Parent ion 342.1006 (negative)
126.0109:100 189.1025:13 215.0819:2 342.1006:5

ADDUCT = [M-H]-
NEUTRAL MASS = 343.1088
FORMULA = C18H18ClN3O2
SMILES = O=C1CCCCN1c1cccc(NC(=O)Nc2ccccc2Cl)c1
INSTRUMENT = Orbitrap ID-X
COLLISION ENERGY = NCE 15%
